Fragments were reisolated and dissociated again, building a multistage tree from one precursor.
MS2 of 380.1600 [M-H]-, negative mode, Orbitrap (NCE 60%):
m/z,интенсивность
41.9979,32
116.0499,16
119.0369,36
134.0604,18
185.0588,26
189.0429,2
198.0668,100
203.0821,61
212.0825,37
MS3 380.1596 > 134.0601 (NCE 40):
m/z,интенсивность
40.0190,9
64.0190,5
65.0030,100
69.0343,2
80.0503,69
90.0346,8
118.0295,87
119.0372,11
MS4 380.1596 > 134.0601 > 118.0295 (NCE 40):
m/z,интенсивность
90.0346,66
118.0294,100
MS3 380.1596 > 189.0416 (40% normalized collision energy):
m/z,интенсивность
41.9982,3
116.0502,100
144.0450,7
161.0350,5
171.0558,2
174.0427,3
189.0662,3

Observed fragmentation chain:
C21H22N3O4- -(C13H14N2O3)-> C8H8NO- -(CH4)-> C7H4NO-
C21H22N3O4- -(C11H15N2O)-> C10H7NO3-
{"formula": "C21H23N3O4", "smiles": "COC(=O)C(Cc1ccccc1)NC(=O)c1cc(C(C)C)nc2onc(C)c12", "name": "EiM08-20111"}
